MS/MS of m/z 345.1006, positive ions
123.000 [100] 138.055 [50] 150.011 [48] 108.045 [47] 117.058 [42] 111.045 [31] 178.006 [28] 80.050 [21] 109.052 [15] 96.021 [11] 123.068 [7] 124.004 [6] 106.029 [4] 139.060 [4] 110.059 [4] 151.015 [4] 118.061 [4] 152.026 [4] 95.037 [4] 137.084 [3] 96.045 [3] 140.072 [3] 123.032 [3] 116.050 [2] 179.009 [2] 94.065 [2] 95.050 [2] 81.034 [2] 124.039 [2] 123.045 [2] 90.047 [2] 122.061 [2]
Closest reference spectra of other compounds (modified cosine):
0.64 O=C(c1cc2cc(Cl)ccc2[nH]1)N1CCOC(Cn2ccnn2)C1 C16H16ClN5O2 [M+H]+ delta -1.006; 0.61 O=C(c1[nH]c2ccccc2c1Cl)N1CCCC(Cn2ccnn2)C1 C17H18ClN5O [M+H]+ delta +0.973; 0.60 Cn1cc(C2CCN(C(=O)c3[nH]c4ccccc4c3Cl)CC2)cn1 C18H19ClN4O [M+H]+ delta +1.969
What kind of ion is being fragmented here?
[M+H]+
Which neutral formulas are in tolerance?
C18H17ClN2O3 (+1.6 ppm), C15H24Cl2F2S (-3.1 ppm), C16H21FO3S2 (+5.0 ppm), C13H19F3O5S (+8.1 ppm), C15H18ClF5O (-9.6 ppm); 92 CHNOPSFCl formulas within 10 ppm
Empirical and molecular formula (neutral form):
C18H17ClN2O3
Which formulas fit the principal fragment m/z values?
178.006 C9H5ClNO+, 152.026 C8H7ClN+, 150.011 C8H5ClN+, 138.055 C7H8NO2+, 117.058 C8H7N+, 108.045 C6H6NO+, 106.029 C6H4NO+
Equivalents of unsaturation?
11
Detected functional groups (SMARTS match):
amide, methoxy, benzene ring, indole, aryl chloride
Structure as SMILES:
CCOc1ccc(NC(=O)c2cc3ccc(Cl)cc3[nH]2)cc1OC
MS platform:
Bruker timsTOF Pro 2
Which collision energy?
60 eV
CCS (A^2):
188.4
